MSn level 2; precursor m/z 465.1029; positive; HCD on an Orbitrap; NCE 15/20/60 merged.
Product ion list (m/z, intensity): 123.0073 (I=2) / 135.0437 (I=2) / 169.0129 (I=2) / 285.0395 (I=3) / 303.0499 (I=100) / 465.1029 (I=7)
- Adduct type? [M+H]+
- Which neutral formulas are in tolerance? C21H20O12 (+0.3 ppm), C12H23Cl2F5N6OS (+1.1 ppm), C25H18ClFN2O4 (+3.7 ppm), C16H21ClF4N2O7 (-3.7 ppm); 206 CHNOPSFCl formulas within 5 ppm
- Anyone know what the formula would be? C21H20O12
- Classification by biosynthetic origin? Shikimates and Phenylpropanoids; Flavonoids; Flavones
- Predicted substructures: phenol; alcohol; glycoside; benzene ring
- Best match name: 6-Hydroxyluteolin 7-glucoside
- Molecular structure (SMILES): O=c1cc(-c2ccc(O)c(O)c2)oc2cc(OC3OC(CO)C(O)C(O)C3O)c(O)c(O)c12
- Biological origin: Globularia alypum, Salvia rosmarinus, Salvia officinalis
